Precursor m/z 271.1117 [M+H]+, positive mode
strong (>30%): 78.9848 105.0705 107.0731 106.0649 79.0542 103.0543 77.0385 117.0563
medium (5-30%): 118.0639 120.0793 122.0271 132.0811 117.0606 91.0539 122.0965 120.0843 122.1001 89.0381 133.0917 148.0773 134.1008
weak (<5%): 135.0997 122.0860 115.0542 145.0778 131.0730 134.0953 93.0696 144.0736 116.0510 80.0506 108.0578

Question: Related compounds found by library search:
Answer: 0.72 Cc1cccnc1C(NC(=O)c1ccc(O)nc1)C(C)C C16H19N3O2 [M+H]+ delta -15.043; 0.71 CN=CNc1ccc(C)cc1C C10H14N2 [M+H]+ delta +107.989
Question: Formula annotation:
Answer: C12H18N2O3S
Question: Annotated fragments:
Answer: 120.0793 C8H10N+, 118.0639 C8H8N+, 107.0731 C7H9N+, 106.0649 C7H8N+, 105.0705 C8H9+, 103.0543 C8H7+, 78.9848 CH3O2S+, 77.0385 C6H5+
Question: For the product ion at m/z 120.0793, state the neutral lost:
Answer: C4H9NO3S
Question: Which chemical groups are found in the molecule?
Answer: amide, sulfonamide, benzene ring
Question: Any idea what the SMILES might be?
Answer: Cc1cccc(C)c1NC(=O)CN(C)S(C)(=O)=O
Question: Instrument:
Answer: Bruker timsTOF Pro 2
Question: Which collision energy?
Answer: 60 eV
Question: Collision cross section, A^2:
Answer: 155.9
